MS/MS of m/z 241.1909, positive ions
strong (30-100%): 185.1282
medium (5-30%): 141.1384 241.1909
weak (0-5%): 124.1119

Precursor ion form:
[M+H]+
Neutral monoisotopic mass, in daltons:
240.1838
Elemental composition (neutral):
C13H24N2O2
Note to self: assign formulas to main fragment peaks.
185.1282 C9H17N2O2+; 141.1384 C8H17N2+; 124.1119 C8H14N+
Annotated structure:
CC(C)(C)OC(=O)N1CCCC12CCCNC2
Which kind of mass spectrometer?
Orbitrap ID-X
Collision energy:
NCE 20%
